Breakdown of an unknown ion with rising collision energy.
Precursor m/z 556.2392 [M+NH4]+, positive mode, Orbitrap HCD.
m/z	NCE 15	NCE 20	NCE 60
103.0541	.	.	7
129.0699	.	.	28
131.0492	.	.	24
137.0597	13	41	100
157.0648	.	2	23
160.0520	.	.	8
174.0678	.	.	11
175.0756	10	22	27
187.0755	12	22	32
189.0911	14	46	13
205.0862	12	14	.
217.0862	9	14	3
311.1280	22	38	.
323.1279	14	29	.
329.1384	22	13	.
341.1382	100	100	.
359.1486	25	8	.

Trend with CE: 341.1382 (C20H21O5+) dominant early, 137.0597 (C8H9O2+) dominant late.
Key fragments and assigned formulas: 359.1486 C20H23O6+, 341.1382 C20H21O5+, 329.1384 C19H21O5+, 323.1279 C20H19O4+, 311.1280 C19H19O4+, 217.0862 C13H13O3+, 205.0862 C12H13O3+, 189.0911 C12H13O2+. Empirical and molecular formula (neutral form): C26H34O12. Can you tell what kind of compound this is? Lignans, neolignans and related compounds > Lignan glycosides. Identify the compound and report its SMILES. COc1cc(C(O)C2COC(c3ccc(OC4OC(CO)C(O)C(O)C4O)c(OC)c3)C2CO)ccc1O.
